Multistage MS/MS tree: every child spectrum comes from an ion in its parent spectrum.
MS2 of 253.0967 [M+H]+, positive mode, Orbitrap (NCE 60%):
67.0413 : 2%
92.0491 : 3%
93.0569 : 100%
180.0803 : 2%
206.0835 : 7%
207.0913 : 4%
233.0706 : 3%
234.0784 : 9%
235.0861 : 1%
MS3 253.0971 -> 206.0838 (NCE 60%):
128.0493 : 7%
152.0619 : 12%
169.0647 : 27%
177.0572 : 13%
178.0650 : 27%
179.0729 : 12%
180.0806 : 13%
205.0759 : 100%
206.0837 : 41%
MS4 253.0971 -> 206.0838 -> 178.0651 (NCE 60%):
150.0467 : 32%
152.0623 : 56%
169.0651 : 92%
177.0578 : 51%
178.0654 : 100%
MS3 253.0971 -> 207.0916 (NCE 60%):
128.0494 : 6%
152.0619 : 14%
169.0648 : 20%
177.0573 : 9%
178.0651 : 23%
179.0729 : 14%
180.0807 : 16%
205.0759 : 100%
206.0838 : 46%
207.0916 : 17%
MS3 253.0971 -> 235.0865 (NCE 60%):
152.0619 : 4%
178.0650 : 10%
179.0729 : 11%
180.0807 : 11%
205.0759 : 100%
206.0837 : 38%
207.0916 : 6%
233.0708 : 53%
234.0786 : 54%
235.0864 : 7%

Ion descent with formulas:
C15H13N2O2+ -(CH3O2)-> C14H10N2+ -(CH2N)-> C13H8N+
C15H13N2O2+ -(CH2O2)-> C14H11N2+
C15H13N2O2+ -(H2O)-> C15H11N2O+
Molecular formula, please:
C15H12N2O2
Structure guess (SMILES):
O=C(O)c1cc2ccccc2n1Cc1ccncc1
What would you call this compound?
1-[(pyridin-4-yl)methyl]-1H-indole-2-carboxylic acid
